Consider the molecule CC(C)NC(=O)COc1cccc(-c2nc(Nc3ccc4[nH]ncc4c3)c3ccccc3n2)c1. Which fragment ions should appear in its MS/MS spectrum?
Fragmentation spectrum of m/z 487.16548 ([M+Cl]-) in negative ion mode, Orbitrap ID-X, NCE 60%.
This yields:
mz,intensity,formula
205.06288,38,
322.10586,187,
324.11069,64,
348.08780,76,
350.10306,556,C21H12N5O-
351.11075,999,
352.11850,206,
393.18170,39,C24H21N6-
